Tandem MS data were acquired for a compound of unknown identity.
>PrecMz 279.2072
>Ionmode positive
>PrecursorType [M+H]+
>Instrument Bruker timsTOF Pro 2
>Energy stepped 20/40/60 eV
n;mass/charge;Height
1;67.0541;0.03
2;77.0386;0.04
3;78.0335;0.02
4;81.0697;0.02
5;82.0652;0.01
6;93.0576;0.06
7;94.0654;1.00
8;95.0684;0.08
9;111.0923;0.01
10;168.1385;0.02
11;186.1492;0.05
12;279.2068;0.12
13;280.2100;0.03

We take [M+H]+, so the intact neutral weighs 279.2072 - 1.0073 = 278.1999 Da.
My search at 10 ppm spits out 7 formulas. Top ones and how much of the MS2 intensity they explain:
C9H26N8S -0.7 ppm, 7%
C16H26N2O2 +1.8 ppm, 92%
C13H27FN2O3 -2.3 ppm, 4%
C9H23FN8O +7.3 ppm, 15%
Consensus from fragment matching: C16H26N2O2 (+1.8 ppm error, RDBE 5).
Given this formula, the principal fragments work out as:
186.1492 C10H20NO2+, loss of C6H7N
94.0654 C6H8N+, loss of C10H19NO2
93.0576 C6H7N+, loss of C10H20NO2
77.0386 C6H5+, loss of C10H22N2O2
Likely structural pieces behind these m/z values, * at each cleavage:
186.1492 *NC(=O)C(O)C1CCCCCCC1
94.0654 *CCc1ccc[nH]1
93.0576 *CCc1ccc[nH]1
Structure: O=C(NCCc1ccc[nH]1)C(O)C1CCCCCCC1 (C16H26N2O2).
